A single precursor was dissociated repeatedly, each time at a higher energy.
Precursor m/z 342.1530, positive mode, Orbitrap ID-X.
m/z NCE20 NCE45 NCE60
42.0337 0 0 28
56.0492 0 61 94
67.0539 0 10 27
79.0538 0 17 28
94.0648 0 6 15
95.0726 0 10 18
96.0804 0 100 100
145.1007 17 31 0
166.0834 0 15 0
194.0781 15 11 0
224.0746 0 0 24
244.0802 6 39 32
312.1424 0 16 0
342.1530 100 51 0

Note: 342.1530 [C15H19F3N5O+] is the top peak at low CE, replaced by 96.0804 [C6H10N+] once the energy is high.
Precursor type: [M+H]+
Candidate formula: C15H18F3N5O
Canonical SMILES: Cc1c(N2CCC3(CCO3)CC2)nn2c(C(F)(F)F)nnc2c1C
